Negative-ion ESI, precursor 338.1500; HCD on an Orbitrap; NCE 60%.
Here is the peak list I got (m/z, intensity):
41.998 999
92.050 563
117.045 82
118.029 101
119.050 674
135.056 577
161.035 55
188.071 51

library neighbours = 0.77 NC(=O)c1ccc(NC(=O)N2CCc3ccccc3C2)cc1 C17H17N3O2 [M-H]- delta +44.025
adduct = [M-H]-
formula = C19H21N3O3
diagnostic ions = 41.998 = cyanate
smiles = COc1ccc(C2CCN(C(=O)Nc3ccc(C(N)=O)cc3)C2)cc1
